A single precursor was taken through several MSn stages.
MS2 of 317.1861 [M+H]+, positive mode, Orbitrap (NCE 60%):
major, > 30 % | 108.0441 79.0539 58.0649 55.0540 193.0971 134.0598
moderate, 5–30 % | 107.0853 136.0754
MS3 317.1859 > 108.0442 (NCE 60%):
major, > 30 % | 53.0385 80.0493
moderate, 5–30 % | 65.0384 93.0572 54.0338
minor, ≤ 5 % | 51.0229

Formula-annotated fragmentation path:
C18H25N2O3+ -(C12H19NO2)-> C6H6NO+
Formula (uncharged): C18H24N2O3
Structure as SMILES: CN1CCOc2ccc(NC(=O)CCC3CCCC3)cc2C1=O
